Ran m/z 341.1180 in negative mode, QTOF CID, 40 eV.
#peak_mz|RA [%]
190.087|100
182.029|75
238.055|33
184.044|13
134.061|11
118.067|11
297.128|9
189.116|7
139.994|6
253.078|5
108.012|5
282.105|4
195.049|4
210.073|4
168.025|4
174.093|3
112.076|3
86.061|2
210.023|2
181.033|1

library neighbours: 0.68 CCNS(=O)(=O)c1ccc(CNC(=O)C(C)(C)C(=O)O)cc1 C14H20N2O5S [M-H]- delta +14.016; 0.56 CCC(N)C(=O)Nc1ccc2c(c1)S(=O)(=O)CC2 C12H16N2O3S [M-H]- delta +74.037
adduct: [M-H]-
candidate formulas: C15H22N2O5S (+1.0 ppm), C10H20ClF5N4O (+2.0 ppm), C16H15FN6O2 (+3.6 ppm), C13H25ClFN2O3P (-6.6 ppm), C18H24ClFOS (+9.5 ppm); 74 CHNOPSFCl formulas within 10 ppm
formula: C15H22N2O5S
fragments: 238.055 C11H12NO3S-; 190.087 C11H12NO2-; 184.044 C8H10NO2S-; 182.029 C8H8NO2S-; 118.067 C8H8N-
groups: carboxylic acid; amide; sulfonamide; benzene ring
smiles: CC(NC(=O)C(C)(C)C(=O)O)c1ccc(S(=O)(=O)N(C)C)cc1
